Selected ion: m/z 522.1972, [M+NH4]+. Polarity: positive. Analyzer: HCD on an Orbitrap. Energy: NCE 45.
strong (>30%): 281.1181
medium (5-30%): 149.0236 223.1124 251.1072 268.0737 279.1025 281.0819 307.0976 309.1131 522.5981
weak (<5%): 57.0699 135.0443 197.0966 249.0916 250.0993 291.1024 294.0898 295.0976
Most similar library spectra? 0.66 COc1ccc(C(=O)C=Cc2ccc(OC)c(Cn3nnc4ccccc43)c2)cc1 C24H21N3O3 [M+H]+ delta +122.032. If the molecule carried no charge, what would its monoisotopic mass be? 504.1632. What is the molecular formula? C25H28O11. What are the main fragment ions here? 309.1131 C19H17O4+, 307.0976 C19H15O4+, 291.1024 C19H15O3+, 281.1181 C18H17O3+, 281.0819 C17H13O4+, 279.1025 C18H15O3+, 251.1072 C17H15O2+, 223.1124 C16H15O+. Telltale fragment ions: 57.0699 = butyl cation. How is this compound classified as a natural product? Shikimates and Phenylpropanoids / Lignans. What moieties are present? alcohol, methoxy, glycoside, benzene ring, furan. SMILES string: COc1cc(C(O)CCOC2OC(CO)C(O)C(O)C2O)cc2cc(-c3ccc4c(c3)OCO4)oc12. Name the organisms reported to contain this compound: Styrax obassis.
